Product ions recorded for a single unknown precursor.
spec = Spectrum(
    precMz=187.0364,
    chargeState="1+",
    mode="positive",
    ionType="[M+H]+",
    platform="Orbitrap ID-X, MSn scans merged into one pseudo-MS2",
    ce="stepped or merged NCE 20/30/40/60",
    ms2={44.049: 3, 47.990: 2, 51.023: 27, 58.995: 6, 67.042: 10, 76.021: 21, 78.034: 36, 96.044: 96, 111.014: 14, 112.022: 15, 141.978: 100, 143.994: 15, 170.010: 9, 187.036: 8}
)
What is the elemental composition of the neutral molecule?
C7H10N2S2
Annotation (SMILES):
NCCSSc1ccccn1
